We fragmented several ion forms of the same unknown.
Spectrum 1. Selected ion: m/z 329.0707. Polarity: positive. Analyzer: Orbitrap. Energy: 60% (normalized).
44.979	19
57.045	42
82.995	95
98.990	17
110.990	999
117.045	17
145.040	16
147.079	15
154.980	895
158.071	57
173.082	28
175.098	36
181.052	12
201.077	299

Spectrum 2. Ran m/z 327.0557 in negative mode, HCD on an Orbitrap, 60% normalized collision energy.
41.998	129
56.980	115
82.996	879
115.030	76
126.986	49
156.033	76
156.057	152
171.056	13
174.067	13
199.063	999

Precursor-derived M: 328.0634 from 329.0707 as [M+H]+, 328.0630 from 327.0557 as [M-H]-.
Chemical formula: C15H12N4O3S
Fragment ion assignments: from the [M-H]- precursor, 199.063 C10H7N4O-; 156.057 C9H6N3-; 126.986 C5H3O2S-; 82.996 C4H3S-; 41.998 CNO-
Give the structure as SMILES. Cc1nc(-c2cccc(NC(=O)c3ccc(C(=O)O)s3)c2)n[nH]1
